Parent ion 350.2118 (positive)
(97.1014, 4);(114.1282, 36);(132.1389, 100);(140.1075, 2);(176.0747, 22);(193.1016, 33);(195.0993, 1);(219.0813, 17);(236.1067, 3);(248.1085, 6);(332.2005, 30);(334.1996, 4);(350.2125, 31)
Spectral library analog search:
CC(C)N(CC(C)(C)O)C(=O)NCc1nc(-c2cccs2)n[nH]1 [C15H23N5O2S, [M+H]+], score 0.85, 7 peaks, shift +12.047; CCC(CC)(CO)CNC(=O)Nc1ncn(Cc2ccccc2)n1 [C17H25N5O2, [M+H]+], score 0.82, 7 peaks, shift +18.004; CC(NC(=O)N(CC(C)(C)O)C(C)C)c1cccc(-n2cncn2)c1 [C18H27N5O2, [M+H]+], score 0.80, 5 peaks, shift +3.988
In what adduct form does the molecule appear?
[M+H]+
Proposed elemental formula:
C15H31N3O4S
Which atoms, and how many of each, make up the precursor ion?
C15H32N3O4S+
Please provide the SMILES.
CCC(CC)C(O)CNC(=O)NCC1CCN(S(C)(=O)=O)CC1
Instrument:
Bruker timsTOF Pro 2
CE:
20 eV
CCS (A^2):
180.7
